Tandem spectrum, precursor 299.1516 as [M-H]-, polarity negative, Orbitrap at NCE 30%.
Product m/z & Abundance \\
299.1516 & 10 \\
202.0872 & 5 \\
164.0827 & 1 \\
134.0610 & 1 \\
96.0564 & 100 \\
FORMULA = C16H20N4O2
PRECURSOR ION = C16H19N4O2-
SMILES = CC(=O)c1cccc(NC(=O)CC(C)n2nc(C)nc2C)c1
